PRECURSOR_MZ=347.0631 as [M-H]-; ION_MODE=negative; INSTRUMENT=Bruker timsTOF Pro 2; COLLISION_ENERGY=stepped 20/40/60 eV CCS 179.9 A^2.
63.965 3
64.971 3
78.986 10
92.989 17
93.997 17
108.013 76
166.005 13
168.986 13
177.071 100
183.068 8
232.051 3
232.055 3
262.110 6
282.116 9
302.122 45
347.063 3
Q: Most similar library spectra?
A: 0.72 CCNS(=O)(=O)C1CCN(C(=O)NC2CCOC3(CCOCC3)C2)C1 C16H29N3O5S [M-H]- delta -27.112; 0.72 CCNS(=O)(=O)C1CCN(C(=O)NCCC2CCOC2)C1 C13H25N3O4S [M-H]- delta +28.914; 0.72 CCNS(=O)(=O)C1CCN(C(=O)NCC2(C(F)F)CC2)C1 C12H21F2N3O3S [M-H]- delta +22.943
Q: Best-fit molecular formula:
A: C14H18ClFN2O3S
Q: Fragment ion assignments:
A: 108.013 C2H6NO2S-; 93.997 CH4NO2S-; 92.989 CH3NO2S-
Q: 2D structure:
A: CNS(=O)(=O)CC1CCCN1C(=O)Cc1c(F)cccc1Cl
